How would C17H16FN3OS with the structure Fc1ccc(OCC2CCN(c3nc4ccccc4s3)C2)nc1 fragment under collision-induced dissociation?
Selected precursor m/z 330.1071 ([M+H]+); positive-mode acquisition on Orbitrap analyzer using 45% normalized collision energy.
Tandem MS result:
67.0541(31) C5H7+
114.0350(23) C5H5FNO+
136.0216(24) C7H6NS+
163.0324(999) C8H7N2S+
189.0481(291) C10H9N2S+
200.0528(21) C12H10NS+
215.0639(22) C12H11N2S+
217.0795(514) C12H13N2S+
330.1070(35) C17H17FN3OS+
